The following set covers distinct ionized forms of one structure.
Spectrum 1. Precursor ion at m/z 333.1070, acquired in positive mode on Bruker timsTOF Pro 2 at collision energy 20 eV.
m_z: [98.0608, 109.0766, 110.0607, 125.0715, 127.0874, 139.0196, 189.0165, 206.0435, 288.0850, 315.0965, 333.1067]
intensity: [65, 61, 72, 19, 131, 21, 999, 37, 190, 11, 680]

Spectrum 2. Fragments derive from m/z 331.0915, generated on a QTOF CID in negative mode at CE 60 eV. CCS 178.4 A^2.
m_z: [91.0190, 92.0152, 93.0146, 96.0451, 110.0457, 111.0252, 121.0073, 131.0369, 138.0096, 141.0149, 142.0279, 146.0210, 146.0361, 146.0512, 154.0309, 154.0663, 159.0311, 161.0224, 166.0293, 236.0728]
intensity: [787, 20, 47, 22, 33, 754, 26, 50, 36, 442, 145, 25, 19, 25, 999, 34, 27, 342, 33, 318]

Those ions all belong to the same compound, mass 332.0997 from 333.1070 as [M+H]+, 332.0988 from 331.0915 as [M-H]-.
formula	C14H15F3N2O4
fragments	from the [M+H]+ precursor, 288.0850 C13H13F3NO3+, 206.0435 C8H7F3NO2+, 189.0165 C8H4F3O2+, 127.0874 C6H11N2O+, 98.0608 C5H8NO+
name	1-[4-(difluoromethoxy)-2-fluorobenzoyl]-4-hydroxypiperidine-4-carboxamide
smiles	C1(O)(C(N)=O)CCN(C(=O)c2ccc(OC(F)F)cc2F)CC1
